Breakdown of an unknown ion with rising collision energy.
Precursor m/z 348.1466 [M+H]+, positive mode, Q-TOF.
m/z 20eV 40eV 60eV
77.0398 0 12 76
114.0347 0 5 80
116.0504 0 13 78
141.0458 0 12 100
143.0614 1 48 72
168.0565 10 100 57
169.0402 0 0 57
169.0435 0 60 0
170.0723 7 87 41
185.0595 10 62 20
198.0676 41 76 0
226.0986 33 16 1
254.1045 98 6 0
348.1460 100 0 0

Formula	C19H17N5O2
Smiles	c1(-n2nnc3c(=O)n(CCCOc4ccccc4)cnc32)ccccc1
